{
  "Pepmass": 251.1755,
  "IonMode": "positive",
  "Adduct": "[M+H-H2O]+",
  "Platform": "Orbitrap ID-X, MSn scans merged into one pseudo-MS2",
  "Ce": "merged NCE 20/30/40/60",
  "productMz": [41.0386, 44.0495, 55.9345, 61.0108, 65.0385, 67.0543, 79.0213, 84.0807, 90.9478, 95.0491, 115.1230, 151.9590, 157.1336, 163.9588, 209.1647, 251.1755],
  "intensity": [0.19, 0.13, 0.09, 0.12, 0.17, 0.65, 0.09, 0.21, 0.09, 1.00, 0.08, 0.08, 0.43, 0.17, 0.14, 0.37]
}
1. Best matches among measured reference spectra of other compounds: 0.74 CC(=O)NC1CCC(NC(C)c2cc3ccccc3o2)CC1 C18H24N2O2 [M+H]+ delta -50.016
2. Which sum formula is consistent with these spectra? C14H24N2O3
3. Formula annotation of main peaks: 157.1336 C8H17N2O+, 95.0491 C6H7O+, 67.0543 C5H7+
4. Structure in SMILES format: C1CCC(O)(C(=O)N(C)CC2CCN(C(C)=O)C2)C1
